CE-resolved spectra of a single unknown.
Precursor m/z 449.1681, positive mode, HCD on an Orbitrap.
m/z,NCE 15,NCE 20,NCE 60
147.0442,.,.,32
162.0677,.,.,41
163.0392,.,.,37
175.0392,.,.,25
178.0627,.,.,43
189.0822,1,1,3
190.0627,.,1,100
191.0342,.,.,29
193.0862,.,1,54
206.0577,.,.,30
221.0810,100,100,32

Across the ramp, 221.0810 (C12H13O4+) is the base peak at the low end and 190.0627 (C11H10O3+) at the high end.
Q: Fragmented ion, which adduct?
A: [M+H]+
Q: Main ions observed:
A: 221.0810 C12H13O4+, 206.0577 C11H10O4+, 193.0862 C11H13O3+, 190.0627 C11H10O3+, 178.0627 C10H10O3+, 175.0392 C10H7O3+, 163.0392 C9H7O3+, 162.0677 C10H10O2+
Q: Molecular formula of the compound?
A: C23H23F3N2O4
Q: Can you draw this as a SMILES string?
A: FC(F)(F)c1cc2ccccc2n1CCNC(=O)C=Cc1cc(OC)c(OC)c(OC)c1
Q: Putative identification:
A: TG6-10-1
